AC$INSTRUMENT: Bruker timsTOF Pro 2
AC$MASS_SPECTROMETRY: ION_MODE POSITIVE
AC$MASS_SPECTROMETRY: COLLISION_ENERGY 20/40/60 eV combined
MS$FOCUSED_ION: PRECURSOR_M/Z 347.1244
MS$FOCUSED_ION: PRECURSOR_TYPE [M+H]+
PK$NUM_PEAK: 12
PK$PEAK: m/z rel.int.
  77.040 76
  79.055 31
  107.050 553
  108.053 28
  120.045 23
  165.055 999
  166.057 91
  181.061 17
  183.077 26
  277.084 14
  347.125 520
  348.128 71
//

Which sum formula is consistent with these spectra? C17H18N2O6
Structure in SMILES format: O=C(O)COc1cccc(CNC(=O)c2ncoc2C2CCCO2)c1
Compound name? 2-[3-({[5-(oxolan-2-yl)-1,3-oxazol-4-yl]formamido}methyl)phenoxy]acetic acid
